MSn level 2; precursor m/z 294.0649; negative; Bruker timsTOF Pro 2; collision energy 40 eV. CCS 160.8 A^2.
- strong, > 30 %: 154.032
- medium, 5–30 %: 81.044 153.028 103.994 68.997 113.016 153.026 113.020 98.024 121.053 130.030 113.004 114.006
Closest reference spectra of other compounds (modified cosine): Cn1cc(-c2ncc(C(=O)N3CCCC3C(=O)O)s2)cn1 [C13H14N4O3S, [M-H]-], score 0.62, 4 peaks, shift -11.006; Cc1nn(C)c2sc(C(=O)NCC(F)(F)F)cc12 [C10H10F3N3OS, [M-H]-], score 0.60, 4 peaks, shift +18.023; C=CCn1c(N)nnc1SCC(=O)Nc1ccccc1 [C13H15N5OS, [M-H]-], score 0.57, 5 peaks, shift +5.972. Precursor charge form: [M-H]-. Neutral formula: C9H12F3N5OS. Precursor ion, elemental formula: C9H11F3N5OS-. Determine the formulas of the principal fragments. 103.994 C3F2NO-; 68.997 CF3-. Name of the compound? 2-{[5-amino-4-(prop-2-en-1-yl)-4H-1,2,4-triazol-3-yl]sulfanyl}-N-(2,2,2-trifluoroethyl)acetamide. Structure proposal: n1(CC=C)c(N)nnc1SCC(=O)NCC(F)(F)F.
